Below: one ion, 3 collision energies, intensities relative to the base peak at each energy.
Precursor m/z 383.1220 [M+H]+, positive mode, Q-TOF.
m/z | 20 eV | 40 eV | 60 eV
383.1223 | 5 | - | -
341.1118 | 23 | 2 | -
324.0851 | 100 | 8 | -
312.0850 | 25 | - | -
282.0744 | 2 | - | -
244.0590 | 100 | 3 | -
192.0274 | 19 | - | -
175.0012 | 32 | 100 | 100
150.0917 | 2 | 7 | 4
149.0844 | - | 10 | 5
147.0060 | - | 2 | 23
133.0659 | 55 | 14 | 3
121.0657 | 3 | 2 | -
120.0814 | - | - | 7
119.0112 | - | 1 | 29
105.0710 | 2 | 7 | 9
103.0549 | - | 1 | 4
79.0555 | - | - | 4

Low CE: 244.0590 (C11H9F3NO2+) most intense. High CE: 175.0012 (C7H2F3O2+) most intense.
Which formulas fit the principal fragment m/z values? 341.1118 C16H16F3N2O3+; 324.0851 C16H13F3NO3+; 312.0850 C15H13F3NO3+; 244.0590 C11H9F3NO2+; 192.0274 C7H5F3NO2+; 175.0012 C7H2F3O2+; 147.0060 C6H2F3O+; 119.0112 C5H2F3+. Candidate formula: C18H17F3N2O4. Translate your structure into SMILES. CC(=O)NCc1ccc(C2CCCN2C(=O)c2cc(F)c(F)c(O)c2F)o1. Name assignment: N-({5-[1-(2,4,5-trifluoro-3-hydroxybenzoyl)pyrrolidin-2-yl]furan-2-yl}methyl)acetamide.
